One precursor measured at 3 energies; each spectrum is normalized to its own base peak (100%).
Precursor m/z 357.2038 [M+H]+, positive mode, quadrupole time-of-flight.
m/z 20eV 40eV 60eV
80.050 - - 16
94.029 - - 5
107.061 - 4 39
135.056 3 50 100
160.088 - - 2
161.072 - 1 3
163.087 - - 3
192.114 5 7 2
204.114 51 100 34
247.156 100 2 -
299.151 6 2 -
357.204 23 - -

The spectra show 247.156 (C13H19N4O+) as the strongest signal at low energy, with 135.056 (C7H7N2O+) taking its place at high energy.
- Write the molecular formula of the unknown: C18H24N6O2
- Molecular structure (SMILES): Cc1ncc(C(=O)N2CCCN(Cc3noc(C4CC4)n3)CC2)c(C)n1
